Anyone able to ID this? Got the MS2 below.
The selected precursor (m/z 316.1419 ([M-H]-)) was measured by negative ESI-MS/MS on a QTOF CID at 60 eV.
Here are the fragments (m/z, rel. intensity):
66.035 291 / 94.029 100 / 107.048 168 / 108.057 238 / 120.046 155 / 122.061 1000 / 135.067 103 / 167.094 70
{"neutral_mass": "317.1488", "precursor_ion": "C15H18N5O3-", "fragments": "167.094 C7H11N4O-; 135.067 C6H7N4-; 122.061 C7H8NO-; 120.046 C7H6NO-; 108.057 C5H6N3-; 107.048 C7H7O-; 94.029 C5H4NO-; 66.035 C4H4N-", "formula": "C15H19N5O3", "rdbe": "9", "groups": "amide, methoxy, pyrrolidine", "smiles": "COC1CN(C(=O)c2noc3c2CCCC3)CC1c1c[nH]nn1"}
